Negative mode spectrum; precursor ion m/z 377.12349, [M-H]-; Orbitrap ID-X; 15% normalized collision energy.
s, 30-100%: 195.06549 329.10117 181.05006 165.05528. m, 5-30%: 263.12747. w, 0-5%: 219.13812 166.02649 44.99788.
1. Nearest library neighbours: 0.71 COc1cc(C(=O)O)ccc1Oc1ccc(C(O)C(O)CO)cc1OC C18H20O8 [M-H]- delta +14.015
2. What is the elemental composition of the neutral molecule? C19H22O8
3. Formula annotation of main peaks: 329.10117 C18H17O6-; 263.12747 C15H19O4-; 195.06549 C10H11O4-; 181.05006 C9H9O4-; 165.05528 C9H9O3-
4. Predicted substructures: ester; phenol; alcohol; methoxy; benzene ring
5. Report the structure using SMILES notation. C(O)C(Oc1ccc(C(=O)OC)cc1OC)C(O)c1ccc(O)c(OC)c1
